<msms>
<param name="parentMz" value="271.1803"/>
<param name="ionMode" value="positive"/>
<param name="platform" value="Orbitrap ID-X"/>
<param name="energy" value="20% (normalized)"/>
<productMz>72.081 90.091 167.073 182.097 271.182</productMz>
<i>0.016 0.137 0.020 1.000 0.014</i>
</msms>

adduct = [M+H]+
neutral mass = 270.1732
formula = C17H22N2O
class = Benzenoids > Benzene and substituted derivatives > Benzylethers
smiles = CN(C)CCOC(C)(c1ccccc1)c1ccccn1
name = UNII-WC177DTO9Q
